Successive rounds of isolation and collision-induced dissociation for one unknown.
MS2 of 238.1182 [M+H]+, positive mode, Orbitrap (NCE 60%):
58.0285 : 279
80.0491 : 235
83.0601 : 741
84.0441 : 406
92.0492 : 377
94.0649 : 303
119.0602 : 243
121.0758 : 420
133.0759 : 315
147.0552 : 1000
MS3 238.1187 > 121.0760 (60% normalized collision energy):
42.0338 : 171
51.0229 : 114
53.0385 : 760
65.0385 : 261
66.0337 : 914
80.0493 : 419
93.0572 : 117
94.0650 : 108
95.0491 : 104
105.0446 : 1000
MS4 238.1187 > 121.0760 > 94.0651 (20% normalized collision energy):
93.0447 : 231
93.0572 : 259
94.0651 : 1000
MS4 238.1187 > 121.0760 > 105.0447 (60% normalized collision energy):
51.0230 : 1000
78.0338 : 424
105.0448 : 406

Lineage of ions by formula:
C11H16N3O3+ -(C4H7NO3)-> C7H9N2+ -(CHN)-> C6H8N+
C11H16N3O3+ -(C4H7NO3)-> C7H9N2+ -(CH4)-> C6H5N2+
1. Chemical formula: C11H15N3O3
2. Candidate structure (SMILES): CN1C(=O)CCC(C(=O)O)C1c1ccnn1C
